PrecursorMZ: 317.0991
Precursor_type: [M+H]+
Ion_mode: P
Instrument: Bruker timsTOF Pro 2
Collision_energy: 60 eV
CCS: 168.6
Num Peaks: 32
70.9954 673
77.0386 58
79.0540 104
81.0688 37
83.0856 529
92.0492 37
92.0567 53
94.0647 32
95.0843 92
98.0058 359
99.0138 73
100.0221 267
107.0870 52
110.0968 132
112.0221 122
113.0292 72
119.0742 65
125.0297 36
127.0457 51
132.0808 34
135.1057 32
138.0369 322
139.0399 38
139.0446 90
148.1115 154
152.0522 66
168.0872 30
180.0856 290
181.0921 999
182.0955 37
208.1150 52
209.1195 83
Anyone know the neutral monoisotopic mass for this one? 316.0915
Label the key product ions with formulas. 181.0921 C10H15NS+, 138.0369 C7H8NS+, 98.0058 C4H4NS+, 83.0856 C6H11+, 70.9954 C3H3S+
How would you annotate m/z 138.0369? C7H8NS+
Name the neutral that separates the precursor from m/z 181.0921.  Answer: C3H6NO3S
MolecularFormula: C13H20N2O3S2
Functional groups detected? amide, thiazole
Candidate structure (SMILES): CC(C(N)=O)S(=O)(=O)Cc1csc(C2CCCCC2)n1
